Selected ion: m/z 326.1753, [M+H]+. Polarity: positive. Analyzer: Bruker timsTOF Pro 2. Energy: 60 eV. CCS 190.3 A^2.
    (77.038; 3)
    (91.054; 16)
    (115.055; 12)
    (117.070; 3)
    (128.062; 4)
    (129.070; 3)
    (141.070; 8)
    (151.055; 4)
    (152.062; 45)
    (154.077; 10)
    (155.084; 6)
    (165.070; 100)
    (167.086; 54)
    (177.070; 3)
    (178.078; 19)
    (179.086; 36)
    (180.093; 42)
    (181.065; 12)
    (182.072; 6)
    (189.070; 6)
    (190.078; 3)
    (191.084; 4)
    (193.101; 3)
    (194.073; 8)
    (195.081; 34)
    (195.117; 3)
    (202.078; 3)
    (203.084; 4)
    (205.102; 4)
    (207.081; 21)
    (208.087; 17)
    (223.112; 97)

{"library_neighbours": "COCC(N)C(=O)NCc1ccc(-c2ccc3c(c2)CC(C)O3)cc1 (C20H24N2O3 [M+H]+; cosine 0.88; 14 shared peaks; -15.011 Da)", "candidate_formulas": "C20H23NO3 (+0.7 ppm), C10H21F6N5 (-6.4 ppm), C18H22F3NO (+8.2 ppm); 31 CHNOPSFCl formulas within 10 ppm", "formula": "C20H23NO3", "precursor_ion": "C20H24NO3+", "fragments": "223.112 C16H15O+, 207.081 C15H11O+, 195.081 C14H11O+, 180.093 C14H12+, 179.086 C14H11+, 167.086 C13H11+, 165.070 C13H9+, 152.062 C12H8+", "diagnostic_ions": "91.054 = benzyl/tropylium", "groups": "amide, alcohol, benzene ring", "name": "2-hydroxy-2-methyl-N-{[4-(2-methyl-2,3-dihydro-1-benzofuran-5-yl)phenyl]methyl}propanamide", "smiles": "CC1Cc2cc(-c3ccc(CNC(=O)C(C)(C)O)cc3)ccc2O1"}
